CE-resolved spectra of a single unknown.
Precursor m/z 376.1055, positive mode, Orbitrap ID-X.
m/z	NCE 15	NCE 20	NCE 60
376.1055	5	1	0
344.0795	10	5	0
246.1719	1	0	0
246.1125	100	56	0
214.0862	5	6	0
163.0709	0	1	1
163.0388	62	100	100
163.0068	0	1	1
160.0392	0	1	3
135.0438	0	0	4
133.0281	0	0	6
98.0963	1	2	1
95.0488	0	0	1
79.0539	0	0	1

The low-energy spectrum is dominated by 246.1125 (C14H16NO3+), the high-energy spectrum by 163.0388 (C9H7O3+).
Q: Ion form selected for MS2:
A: [M+H]+
Q: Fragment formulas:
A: 246.1125 C14H16NO3+, 163.0388 C9H7O3+
Q: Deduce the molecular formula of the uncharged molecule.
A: C18H18ClN3O4
Q: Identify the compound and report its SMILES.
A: COC(=O)c1ccccc1C(=O)N1CCCC(Oc2ncc(Cl)cn2)C1
